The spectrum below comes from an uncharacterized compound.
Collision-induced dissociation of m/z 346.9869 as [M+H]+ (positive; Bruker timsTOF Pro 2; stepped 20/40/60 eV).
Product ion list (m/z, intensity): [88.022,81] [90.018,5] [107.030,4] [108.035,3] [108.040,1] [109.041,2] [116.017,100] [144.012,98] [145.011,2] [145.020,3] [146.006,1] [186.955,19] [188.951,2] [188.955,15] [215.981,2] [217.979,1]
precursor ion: C12H13BrFN2O2S+
fragments: 186.955 C7H5BrF+; 144.012 C5H6NO2S+; 116.017 C4H6NOS+; 107.030 C7H4F+; 88.022 C3H6NS+
formula: C12H12BrFN2O2S
smiles: O=C(CN1CSCC1=O)NCc1cc(F)ccc1Br
